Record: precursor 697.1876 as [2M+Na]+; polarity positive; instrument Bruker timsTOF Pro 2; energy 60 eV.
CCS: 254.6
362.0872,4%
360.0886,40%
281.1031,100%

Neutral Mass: 337.0984
Formula: C16H19NO5S
Fragments: 360.0886 C16H19NNaO5S+
